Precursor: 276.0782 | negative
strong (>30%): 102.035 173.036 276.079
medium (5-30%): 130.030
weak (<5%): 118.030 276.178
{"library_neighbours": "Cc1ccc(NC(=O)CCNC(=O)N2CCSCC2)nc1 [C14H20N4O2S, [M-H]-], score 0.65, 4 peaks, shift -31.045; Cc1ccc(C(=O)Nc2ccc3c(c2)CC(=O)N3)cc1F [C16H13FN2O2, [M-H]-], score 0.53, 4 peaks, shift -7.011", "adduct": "[M-H]-", "neutral_mass": "277.0851", "formula": "C16H11N3O2", "fragments": "173.036 C9H5N2O2-, 130.030 C8H4NO-, 102.035 C7H4N-", "name": "4-cyano-N-(2-oxo-2,3-dihydro-1H-indol-5-yl)benzamide", "smiles": "N#Cc1ccc(C(=O)Nc2ccc3c(c2)CC(=O)N3)cc1", "instrument": "Bruker timsTOF Pro 2", "collision_energy": "20/40/60 eV combined", "ccs": "166.5"}
